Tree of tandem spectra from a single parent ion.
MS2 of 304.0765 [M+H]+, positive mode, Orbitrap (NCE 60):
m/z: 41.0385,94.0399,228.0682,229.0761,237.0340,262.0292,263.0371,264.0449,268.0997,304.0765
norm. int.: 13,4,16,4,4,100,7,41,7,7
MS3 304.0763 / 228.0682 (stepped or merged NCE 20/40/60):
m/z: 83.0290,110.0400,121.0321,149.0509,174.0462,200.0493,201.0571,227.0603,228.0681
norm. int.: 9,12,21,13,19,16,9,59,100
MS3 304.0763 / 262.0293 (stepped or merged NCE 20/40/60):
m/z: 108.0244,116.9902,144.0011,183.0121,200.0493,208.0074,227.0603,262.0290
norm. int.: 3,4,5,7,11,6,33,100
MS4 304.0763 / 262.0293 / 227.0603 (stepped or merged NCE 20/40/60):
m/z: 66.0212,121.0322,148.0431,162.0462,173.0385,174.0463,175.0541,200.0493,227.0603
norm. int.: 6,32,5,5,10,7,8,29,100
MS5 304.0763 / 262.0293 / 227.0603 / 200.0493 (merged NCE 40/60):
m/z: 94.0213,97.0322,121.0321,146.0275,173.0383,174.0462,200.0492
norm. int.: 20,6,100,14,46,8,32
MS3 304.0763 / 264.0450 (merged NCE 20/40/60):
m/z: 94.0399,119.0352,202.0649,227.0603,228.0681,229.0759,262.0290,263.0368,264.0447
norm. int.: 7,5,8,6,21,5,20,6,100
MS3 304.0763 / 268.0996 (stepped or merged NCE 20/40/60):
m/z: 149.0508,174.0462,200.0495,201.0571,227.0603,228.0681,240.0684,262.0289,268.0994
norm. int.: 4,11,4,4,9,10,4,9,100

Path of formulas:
C14H12ClFN5+, minus C3H5Cl gives C11H7FN5+
C14H12ClFN5+, minus C3H6 gives C11H6ClFN5+, minus Cl gives C11H6FN5+, minus CHN gives C10H5FN4+
C14H12ClFN5+, minus C3H4 gives C11H8ClFN5+
C14H12ClFN5+, minus ClH gives C14H11FN5+
Which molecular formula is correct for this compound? C14H11ClFN5
Propose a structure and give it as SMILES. Fc1ccc(Nc2ncnc3c2ncn3C2CC2)cc1Cl
